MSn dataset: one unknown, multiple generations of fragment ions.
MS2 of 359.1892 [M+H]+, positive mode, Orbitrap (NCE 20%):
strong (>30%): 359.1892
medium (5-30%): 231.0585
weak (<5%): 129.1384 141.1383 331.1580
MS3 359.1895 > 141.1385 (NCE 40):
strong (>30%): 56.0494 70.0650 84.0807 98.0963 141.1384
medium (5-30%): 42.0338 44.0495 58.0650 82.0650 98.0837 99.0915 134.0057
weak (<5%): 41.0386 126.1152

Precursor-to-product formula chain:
C19H27N4OS+ -(C11H10N2OS)-> C8H17N2+
Formula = C19H26N4OS
Smiles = CC(C)N1CCN(C2CCN(C(=O)c3nccc4ccsc34)C2)CC1
